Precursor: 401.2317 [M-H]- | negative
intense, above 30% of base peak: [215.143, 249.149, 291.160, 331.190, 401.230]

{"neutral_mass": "402.2406", "formula": "C24H34O5", "fragments": "331.190 C20H27O4-, 291.160 C17H23O4-, 249.149 C15H21O3-, 215.143 C15H19O-", "class": "Steroids and steroid derivatives / Bile acids, alcohols and derivatives", "name": "dehydrocholic acid", "smiles": "CC(CCC(=O)O)C1CCC2C3C(=O)CC4CC(=O)CCC4(C)C3CC(=O)C12C", "instrument": "Orbitrap ID-X", "collision_energy": "NCE 45%"}
